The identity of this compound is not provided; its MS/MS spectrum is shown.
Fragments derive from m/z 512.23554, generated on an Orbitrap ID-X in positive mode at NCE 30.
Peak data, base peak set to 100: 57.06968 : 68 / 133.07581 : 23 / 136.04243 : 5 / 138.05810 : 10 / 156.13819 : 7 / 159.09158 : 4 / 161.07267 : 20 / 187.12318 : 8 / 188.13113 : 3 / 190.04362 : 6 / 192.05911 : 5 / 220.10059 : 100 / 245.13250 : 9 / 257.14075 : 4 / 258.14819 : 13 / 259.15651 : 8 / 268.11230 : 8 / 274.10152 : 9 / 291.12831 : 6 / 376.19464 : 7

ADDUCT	[M+H]+
FORMULA	C23H37N5O4S2
NAME	Litronesib
SMILES	CCNCCS(=O)(=O)NCC1(c2ccccc2)SC(NC(=O)C(C)(C)C)=NN1C(=O)C(C)(C)C
